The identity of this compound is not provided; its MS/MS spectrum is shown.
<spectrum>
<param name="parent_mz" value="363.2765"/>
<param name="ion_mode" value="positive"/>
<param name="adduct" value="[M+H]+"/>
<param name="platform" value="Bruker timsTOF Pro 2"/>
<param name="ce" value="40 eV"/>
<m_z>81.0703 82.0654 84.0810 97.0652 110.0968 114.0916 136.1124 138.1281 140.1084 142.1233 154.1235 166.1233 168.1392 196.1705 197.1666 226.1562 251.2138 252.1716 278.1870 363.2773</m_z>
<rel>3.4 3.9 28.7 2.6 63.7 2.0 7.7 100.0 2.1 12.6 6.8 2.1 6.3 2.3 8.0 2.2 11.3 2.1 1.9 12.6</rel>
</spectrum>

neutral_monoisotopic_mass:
362.2682
Formula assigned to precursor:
C20H35N4O2+
List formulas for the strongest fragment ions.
251.2138 C15H27N2O+, 197.1666 C11H21N2O+, 154.1235 C9H16NO+, 142.1233 C8H16NO+, 138.1281 C9H16N+, 136.1124 C9H14N+, 110.0968 C7H12N+, 84.0810 C5H10N+
Annotation, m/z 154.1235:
C9H16NO+
Which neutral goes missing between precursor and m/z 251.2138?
C5H8N2O
Neutral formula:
C20H34N4O2
Which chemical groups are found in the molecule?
secondary amine; tertiary amine; piperidine
Tentative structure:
CC(C)c1noc(C(NC2CCN(CC3CC3)CC2)C2CCOCC2)n1
